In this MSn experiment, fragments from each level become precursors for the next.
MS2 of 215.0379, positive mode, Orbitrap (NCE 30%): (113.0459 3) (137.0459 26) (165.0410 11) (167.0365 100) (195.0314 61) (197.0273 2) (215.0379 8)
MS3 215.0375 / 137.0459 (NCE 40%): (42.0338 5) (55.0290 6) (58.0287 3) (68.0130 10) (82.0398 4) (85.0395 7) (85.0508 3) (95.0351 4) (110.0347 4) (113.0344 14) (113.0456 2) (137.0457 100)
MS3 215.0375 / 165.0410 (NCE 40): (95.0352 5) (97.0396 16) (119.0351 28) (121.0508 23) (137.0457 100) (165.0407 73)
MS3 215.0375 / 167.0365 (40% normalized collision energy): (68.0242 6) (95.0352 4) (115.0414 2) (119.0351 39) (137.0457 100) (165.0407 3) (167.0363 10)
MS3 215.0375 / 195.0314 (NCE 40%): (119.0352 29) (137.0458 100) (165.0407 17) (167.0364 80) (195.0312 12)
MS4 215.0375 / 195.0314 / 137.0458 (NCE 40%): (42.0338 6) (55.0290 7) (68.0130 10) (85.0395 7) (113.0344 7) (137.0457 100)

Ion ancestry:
C7H5F2N4O2+, minus C2F2O gives C5H5N4O+
C7H5F2N4O2+, minus CF2 gives C6H5N4O2+
C7H5F2N4O2+, minus CHFO gives C6H4FN4O+
C7H5F2N4O2+, minus FH gives C7H4FN4O2+
1. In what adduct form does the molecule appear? [M+H]+
2. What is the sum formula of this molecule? C7H4F2N4O2
3. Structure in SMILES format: O=C(O)c1cnc2ncnn2c1C(F)F
